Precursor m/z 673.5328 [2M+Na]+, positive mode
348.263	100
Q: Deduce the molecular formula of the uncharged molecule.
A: C18H35N3O2
Q: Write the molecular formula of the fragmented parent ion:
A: C36H70N6NaO4+
Q: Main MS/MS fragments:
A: 348.263 C18H35N3NaO2+
Q: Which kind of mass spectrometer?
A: Bruker timsTOF Pro 2
Q: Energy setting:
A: 20/40/60 eV combined
Q: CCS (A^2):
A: 284.6
